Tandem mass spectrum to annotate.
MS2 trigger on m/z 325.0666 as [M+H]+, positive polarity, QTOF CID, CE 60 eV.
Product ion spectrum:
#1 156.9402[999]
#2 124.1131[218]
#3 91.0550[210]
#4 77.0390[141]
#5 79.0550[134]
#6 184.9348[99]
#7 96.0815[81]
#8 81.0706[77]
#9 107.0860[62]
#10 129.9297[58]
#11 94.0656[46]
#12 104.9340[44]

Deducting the [M+H]+ adduct from the precursor gives 325.0666 - 1.0073 = 324.0593 Da.
The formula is C13H17BrN4O (+2.3 ppm, RDBE 7).
What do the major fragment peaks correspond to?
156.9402 C4H2BrN2+, loss of C9H16N2O
124.1131 C8H14N+, loss of C5H4BrN3O
91.0550 C7H7+, loss of C6H11BrN4O
79.0550 C6H7+, loss of C7H11BrN4O
77.0390 C6H5+, loss of C7H13BrN4O
Annotated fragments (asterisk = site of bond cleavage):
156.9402 *c1ncc(Br)cn1
124.1131 *C1CCC2(CC1)CC2N
The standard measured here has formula C13H17BrN4O and structure NC1CC12CCC(NC(=O)c1ncc(Br)cn1)CC2.
